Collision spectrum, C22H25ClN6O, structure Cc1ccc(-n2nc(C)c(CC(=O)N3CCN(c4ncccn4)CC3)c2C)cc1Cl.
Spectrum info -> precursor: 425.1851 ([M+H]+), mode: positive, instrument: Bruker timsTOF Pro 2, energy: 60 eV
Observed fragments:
Dominant (above 30% of base peak) | 233.0847 [C13H14ClN2+], 157.0889, 192.0578, 122.0718 [C6H8N3+]
Intermediate (5-30%) | 197.1076 [C13H13N2+], 156.0813
CCS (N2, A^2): 215.8
